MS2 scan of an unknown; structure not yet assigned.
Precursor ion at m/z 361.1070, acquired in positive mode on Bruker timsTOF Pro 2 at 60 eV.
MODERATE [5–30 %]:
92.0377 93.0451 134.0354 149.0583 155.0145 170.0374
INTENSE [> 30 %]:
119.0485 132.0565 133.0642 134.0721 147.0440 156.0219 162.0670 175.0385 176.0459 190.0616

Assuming [M+H]+, subtracting the adduct gives 361.1070 - 1.0073 = 360.0997 Da for the neutral.
Accurate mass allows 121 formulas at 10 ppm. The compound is C17H17ClN4O3 (+2.2 ppm, 11 rings plus double bonds).
Observed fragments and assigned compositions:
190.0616 C9H8N3O2+, loss of C8H10ClNO
176.0459 C8H6N3O2+, loss of C9H12ClNO
162.0670 C8H8N3O+, loss of C9H10ClNO2
156.0219 C7H7ClNO+, loss of C10H11N3O2
147.0440 C9H7O2+, loss of C8H11ClN4O
134.0721 C7H8N3+, loss of C10H10ClNO3
132.0565 C7H6N3+, loss of C10H12ClNO3
Assign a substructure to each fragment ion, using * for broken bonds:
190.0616 *C(=O)c1cnc2c(cnn2C)c1OC
162.0670 *c1cnc2c(cnn2C)c1OC
134.0721 *c1cnc2c(cnn2C)c1*
132.0565 *c1cnc2c(cnn2C)c1*
Assigned: N-(3-chloro-4-methoxyphenyl)-4-methoxy-N,1-dimethyl-1H-pyrazolo[3,4-b]pyridine-5-carboxamide / C17H17ClN4O3 / COc1ccc(N(C)C(=O)c2cnc3c(cnn3C)c2OC)cc1Cl
